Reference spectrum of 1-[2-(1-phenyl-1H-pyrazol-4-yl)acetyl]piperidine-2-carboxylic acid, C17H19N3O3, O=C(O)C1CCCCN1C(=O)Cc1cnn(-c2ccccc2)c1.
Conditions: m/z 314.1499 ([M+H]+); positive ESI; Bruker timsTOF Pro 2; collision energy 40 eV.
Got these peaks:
mass	relative abundance	Annotation
84.081	216	C5H10N+
117.058	22
128.050	62	C9H6N+
130.066	94
130.087	42	C6H12NO2+
157.077	999	C10H9N2+
185.072	55	C11H9N2O+
203.082	610	C11H11N2O2+
CCS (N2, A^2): 179.5
